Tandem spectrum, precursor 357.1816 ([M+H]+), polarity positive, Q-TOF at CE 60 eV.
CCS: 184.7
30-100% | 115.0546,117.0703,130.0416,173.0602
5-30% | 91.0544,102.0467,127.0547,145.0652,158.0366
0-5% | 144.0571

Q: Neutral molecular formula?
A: C20H24N2O4
Q: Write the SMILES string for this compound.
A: CCc1oc2ccccc2c1C(=O)N1CC2COCCC2(C(=O)NC)C1
